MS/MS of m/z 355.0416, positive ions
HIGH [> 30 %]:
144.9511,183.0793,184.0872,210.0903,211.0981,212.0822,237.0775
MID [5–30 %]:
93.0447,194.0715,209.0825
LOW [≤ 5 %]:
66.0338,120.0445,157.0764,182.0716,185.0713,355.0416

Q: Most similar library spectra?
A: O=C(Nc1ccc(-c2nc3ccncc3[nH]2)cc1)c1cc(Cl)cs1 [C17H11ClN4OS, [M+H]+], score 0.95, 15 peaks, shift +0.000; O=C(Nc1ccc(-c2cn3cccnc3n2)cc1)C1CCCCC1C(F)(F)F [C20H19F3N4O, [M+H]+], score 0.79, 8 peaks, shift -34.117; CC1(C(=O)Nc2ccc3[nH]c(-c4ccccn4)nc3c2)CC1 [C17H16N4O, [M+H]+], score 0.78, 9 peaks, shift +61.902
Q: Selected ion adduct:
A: [M+H]+
Q: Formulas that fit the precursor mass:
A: C17H11ClN4OS (+0.3 ppm), C10H2F4N10O (-1.7 ppm), C8H20Cl2N4O3S2 (-3.0 ppm), C12H6ClF3N8 (-3.6 ppm), C17H13F3OS2 (-4.7 ppm); 78 CHNOPSFCl formulas within 5 ppm
Q: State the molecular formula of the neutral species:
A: C17H11ClN4OS
Q: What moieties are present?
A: amide, benzene ring, pyridine, thiophene, imidazole, aryl chloride
Q: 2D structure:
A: O=C(Nc1ccc(-c2nc3ccncc3[nH]2)cc1)c1csc(Cl)c1
Q: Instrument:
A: Orbitrap ID-X
Q: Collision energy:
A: NCE 60%
